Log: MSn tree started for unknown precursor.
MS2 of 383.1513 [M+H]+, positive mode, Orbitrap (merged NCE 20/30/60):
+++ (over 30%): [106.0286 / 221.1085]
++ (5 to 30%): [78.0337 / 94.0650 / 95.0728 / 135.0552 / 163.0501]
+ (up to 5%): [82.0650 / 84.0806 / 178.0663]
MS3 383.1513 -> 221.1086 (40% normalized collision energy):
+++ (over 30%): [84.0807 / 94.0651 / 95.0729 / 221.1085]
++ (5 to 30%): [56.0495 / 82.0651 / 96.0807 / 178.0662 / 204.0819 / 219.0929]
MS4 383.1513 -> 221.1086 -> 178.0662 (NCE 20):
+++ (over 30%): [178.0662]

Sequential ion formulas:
C20H20FN4O3+ -(C8H6N2O2)-> C12H14FN2O+ -(C2H5N)-> C10H9FNO+
formula	C20H19FN4O3
smiles	O=C(NCC(=O)N1CCC(c2noc3cc(F)ccc23)CC1)c1cccnc1
